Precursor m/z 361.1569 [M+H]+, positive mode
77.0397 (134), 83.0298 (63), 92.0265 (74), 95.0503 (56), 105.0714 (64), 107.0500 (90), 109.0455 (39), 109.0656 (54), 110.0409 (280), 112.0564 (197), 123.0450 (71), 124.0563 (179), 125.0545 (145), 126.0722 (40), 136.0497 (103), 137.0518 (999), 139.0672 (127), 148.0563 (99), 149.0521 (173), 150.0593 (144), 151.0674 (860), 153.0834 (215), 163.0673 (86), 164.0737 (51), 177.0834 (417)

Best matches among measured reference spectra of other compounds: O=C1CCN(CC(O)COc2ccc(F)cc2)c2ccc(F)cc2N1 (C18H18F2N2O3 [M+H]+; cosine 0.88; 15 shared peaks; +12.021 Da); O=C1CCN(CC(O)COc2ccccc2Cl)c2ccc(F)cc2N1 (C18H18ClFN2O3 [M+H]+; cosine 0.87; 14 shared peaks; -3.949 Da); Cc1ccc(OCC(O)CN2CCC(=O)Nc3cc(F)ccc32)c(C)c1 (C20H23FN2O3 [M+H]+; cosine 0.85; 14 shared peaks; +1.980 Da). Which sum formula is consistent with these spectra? C19H21FN2O4. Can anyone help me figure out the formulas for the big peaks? 177.0834 C10H10FN2+, 153.0834 C8H10FN2+, 151.0674 C8H8FN2+, 137.0518 C7H6FN2+, 110.0409 C6H5FN+. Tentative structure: COc1ccc(OCC(O)CN2CCC(=O)Nc3cc(F)ccc32)cc1. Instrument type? Bruker timsTOF Pro 2. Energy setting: 60 eV. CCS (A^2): 183.8.
